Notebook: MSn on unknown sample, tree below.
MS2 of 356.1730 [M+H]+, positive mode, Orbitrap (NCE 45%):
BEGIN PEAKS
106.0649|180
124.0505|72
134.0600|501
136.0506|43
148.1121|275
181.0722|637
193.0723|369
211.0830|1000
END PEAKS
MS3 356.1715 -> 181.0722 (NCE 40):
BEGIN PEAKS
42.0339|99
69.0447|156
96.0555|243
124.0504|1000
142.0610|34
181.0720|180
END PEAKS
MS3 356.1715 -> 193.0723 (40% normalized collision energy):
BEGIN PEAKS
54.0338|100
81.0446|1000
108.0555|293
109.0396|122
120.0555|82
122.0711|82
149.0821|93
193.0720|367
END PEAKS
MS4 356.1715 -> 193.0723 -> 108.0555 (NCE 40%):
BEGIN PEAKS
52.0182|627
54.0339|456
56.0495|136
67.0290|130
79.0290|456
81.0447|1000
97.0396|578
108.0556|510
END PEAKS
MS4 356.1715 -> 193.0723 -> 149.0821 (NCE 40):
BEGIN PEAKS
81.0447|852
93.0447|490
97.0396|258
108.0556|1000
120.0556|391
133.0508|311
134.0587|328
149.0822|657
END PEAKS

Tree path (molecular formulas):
C18H22N5O3+ -(C11H13NO)-> C7H9N4O2+
C18H22N5O3+ -(C10H13NO)-> C8H9N4O2+ -(CO2)-> C7H9N4+
Which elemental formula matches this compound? C18H21N5O3. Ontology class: Organoheterocyclic compounds > Imidazopyrimidines > Purines and purine derivatives. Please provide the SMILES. CC(C)c1ccc(NC(=O)Cn2cnc3c2c(=O)n(C)c(=O)n3C)cc1.
